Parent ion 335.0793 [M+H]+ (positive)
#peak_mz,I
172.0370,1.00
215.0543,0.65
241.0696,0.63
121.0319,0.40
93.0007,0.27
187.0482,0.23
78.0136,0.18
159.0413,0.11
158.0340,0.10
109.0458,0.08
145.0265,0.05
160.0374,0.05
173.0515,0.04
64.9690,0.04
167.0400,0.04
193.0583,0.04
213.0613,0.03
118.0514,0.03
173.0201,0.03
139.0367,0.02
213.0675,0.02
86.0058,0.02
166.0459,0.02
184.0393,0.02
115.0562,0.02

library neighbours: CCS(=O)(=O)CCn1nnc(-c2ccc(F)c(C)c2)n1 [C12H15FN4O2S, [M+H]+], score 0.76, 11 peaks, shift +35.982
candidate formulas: C12H13F3N4O2S (+2.7 ppm), C14H19FO4S2 (+3.4 ppm), C15H12F2N4OS (+6.1 ppm), C17H18O3S2 (+6.8 ppm), C8H16ClFN4O7 (+8.6 ppm); 100 CHNOPSFCl formulas within 10 ppm
formula: C12H13F3N4O2S
fragments: 241.0696 C10H8F3N4+, 215.0543 C8H6F3N4+, 145.0265 C7H4F3+, 121.0319 C4H9O2S+, 93.0007 C2H5O2S+
rdbe: 7
smiles: CCS(=O)(=O)CCn1nnc(-c2cccc(C(F)(F)F)c2)n1
instrument: Bruker timsTOF Pro 2
collision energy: 40 eV
ccs: 172.7
